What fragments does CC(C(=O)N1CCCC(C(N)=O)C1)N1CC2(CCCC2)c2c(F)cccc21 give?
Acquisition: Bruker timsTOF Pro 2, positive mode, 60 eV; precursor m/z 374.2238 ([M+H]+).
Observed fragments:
strong (>30%): 218.1348 148.0565 124.0562 150.0720 162.0720 176.0877
medium (5-30%): 135.0489
